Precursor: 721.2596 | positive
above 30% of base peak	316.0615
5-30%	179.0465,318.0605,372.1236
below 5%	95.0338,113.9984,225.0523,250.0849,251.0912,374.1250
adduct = [2M+Na]+
formula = C18H23NO4S
fragments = 372.1236 C18H23NNaO4S+, 316.0615 C14H15NNaO4S+, 179.0465 C11H8NaO+
smiles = CC(C)(C)S(=O)(=O)CCNC(=O)COc1ccc2ccccc2c1
instrument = Bruker timsTOF Pro 2
collision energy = 60 eV
ccs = 264.3
